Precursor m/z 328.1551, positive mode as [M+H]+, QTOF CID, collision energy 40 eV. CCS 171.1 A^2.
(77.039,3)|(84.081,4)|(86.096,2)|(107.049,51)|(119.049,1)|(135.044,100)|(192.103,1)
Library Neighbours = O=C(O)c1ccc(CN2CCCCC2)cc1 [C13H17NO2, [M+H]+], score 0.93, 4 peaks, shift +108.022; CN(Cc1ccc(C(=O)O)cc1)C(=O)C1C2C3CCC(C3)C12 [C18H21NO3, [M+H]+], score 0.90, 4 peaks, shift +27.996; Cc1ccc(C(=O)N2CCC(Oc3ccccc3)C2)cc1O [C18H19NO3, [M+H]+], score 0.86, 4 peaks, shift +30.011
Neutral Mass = 327.1471
Formula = C19H21NO4
Precursor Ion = C19H22NO4+
Diagnostic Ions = 77.039 = phenyl
Rdbe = 10
Smiles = CCN(Cc1ccc(C(=O)O)cc1)CC1COc2ccccc2O1
